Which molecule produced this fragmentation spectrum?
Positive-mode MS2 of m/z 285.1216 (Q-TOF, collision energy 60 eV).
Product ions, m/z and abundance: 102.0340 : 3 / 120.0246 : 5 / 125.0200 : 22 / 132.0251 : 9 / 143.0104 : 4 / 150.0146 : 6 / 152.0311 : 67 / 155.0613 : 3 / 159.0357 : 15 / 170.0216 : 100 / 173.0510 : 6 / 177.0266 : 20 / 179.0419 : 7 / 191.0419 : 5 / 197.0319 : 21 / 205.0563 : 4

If [M+H]+ is correct, the neutral compound is 285.1216 - 1.0073 = 284.1143 Da.
Elemental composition C14H15F3N2O (+2.4 ppm, RDBE 7), picked from 32 formulas within 10 ppm.
So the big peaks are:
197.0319 C9H4F3N2+, loss of C5H12O
170.0216 C8H3F3N+, loss of C6H13NO
159.0357 C9H4FN2+, loss of C5H12F2O
152.0311 C8H4F2N+, loss of C6H12FNO
125.0200 C7H3F2+, loss of C7H13FN2O
Suggested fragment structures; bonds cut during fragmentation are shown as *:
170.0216 *c1cc(C#N)ccc1C(F)(F)F
We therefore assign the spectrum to CC1CCN(c2cc(C#N)ccc2C(F)(F)F)CC1O, a compound of formula C14H15F3N2O.
